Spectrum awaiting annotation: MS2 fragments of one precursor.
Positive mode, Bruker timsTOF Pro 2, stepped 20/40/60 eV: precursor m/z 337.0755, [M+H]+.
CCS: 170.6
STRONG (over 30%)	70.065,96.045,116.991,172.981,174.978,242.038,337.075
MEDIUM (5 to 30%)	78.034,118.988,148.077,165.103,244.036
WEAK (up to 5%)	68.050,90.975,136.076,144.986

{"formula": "C16H14ClFN2O3", "smiles": "O=C(c1cc(F)cc(Cl)c1O)N1CCC(Oc2ccccn2)C1"}
